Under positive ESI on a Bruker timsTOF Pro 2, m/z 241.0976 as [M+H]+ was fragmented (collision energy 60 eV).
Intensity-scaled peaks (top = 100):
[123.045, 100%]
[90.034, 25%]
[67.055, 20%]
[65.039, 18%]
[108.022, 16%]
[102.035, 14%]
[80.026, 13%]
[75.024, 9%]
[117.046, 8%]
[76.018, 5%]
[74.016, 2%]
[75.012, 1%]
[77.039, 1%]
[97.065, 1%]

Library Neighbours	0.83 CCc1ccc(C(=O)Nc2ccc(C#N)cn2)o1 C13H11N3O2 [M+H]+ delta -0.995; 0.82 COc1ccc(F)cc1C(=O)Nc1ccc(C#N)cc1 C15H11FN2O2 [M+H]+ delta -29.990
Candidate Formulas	C14H12N2O2 (+1.9 ppm), C7H9FN8O (+8.3 ppm), C6H17ClN6S (-8.6 ppm); 16 CHNOPSFCl formulas within 10 ppm
Formula	C14H12N2O2
Smiles	c1cc(CC)oc1C(=O)Nc1ccc(C#N)cc1
